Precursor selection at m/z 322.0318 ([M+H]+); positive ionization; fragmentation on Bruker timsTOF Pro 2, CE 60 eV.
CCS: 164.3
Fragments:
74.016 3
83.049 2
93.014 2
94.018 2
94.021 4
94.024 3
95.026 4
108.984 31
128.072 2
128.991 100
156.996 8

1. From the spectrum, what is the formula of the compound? C12H13ClFNO4S
2. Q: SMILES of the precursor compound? CC1CN(S(=O)(=O)c2cc(F)cc(Cl)c2)CC1C(=O)O
